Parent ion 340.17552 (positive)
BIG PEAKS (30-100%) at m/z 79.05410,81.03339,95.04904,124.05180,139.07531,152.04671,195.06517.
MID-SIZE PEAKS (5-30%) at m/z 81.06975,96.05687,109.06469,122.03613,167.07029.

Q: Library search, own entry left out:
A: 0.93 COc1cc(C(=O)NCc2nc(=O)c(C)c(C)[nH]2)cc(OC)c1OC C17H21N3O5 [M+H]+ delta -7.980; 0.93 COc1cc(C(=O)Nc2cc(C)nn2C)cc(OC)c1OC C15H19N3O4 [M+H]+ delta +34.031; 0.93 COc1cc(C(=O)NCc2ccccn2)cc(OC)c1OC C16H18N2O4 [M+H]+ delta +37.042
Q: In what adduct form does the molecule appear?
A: [M+H]+
Q: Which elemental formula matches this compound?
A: C17H25NO6
Q: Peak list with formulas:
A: 195.06517 C10H11O4+; 152.04671 C8H8O3+; 139.07531 C8H11O2+
Q: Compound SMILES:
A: COC(=O)C(CC(C)C)NC(=O)c1cc(OC)c(OC)c(OC)c1
Q: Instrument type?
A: Orbitrap ID-X
Q: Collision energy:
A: NCE 60%
